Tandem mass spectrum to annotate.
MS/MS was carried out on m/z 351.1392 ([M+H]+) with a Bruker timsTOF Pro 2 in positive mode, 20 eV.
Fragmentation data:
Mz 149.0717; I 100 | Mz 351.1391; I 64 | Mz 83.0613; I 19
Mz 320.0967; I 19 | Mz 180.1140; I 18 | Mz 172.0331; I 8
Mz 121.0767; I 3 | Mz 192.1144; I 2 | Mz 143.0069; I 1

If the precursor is [M+H]+, then M = 351.1392 - 1.0073 = 350.1319 Da.
formula_candidates=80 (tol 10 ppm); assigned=C17H20ClFN4O; error=+2.7 ppm; rdbe=9
Top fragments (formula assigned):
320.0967 C16H16ClFN3O+, loss of methylamine (CH5N)
180.1140 C9H14N3O+, loss of C8H7ClFN
172.0331 C8H8ClFN+, loss of C9H13N3O
149.0717 C8H9N2O+, loss of C9H12ClFN2
83.0613 C4H7N2+, loss of C13H14ClFN2O
Fragmentation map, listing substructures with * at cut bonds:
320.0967 *C(=O)CC(CNCc1cc(F)cc(Cl)c1)C(*)c1nccn1C
180.1140 *C1CC(=O)N(C)C1c1nccn1C
172.0331 *CNCc1cc(F)cc(Cl)c1
83.0613 *c1nccn1C
Conclusion: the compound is CN1C(=O)CC(CNCc2cc(F)cc(Cl)c2)C1c1nccn1C, formula C17H20ClFN4O.
